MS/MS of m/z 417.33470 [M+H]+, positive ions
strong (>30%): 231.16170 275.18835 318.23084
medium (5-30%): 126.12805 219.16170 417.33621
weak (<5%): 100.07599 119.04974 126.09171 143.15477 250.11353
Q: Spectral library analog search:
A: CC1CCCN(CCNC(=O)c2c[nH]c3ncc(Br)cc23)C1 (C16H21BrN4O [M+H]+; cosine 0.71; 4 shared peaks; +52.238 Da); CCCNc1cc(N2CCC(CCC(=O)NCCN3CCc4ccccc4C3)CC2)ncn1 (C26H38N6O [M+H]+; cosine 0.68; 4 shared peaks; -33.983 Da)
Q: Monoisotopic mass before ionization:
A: 416.3264
Q: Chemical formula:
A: C23H40N6O
Q: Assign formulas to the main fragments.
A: 318.23084 C17H28N5O+, 275.18835 C15H23N4O+, 231.16170 C13H19N4+, 219.16170 C12H19N4+, 126.12805 C8H16N+, 126.09171 C7H12NO+
Q: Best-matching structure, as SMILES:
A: C1CC(CCC(=O)NCCN2CCCCCC2)CN(c2cc(NCCC)ncn2)C1
Q: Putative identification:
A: N-[2-(AZEPAN-1-YL)ETHYL]-3-{1-[6-(PROPYLAMINO)PYRIMIDIN-4-YL]PIPERIDIN-3-YL}PROPANAMIDE
Q: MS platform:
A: Orbitrap ID-X
Q: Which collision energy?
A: NCE 45%
